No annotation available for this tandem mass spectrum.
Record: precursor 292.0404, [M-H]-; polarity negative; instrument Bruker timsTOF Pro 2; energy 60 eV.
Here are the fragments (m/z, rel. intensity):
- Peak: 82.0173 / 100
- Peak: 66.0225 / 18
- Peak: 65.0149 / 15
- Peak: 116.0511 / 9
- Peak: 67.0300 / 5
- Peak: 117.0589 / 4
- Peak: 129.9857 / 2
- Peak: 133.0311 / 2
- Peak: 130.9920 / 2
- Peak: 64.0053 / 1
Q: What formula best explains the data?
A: C12H11N3O4S
Q: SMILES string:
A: c1cc(C(=O)O)cc2c1N(S(=O)(=O)c1cnc[nH]1)CC2
